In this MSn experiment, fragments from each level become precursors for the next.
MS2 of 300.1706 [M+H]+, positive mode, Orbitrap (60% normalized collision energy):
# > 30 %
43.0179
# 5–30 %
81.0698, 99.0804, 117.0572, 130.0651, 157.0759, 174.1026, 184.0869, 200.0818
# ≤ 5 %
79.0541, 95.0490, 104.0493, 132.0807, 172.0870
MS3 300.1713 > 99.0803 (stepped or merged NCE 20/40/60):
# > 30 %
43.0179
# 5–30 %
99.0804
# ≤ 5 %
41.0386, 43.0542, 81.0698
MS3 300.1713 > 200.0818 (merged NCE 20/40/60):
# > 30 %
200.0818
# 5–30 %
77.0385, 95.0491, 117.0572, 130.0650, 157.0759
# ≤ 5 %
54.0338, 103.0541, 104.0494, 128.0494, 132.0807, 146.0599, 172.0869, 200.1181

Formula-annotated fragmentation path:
C17H22N3O2+ -(C11H11N3O)-> C6H11O+
C17H22N3O2+ -(C6H12O)-> C11H10N3O+
Suggest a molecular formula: C17H21N3O2
Tentative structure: Cc1cn(-c2ccccc2)nc1NC(=O)C1OC(C)CC1C
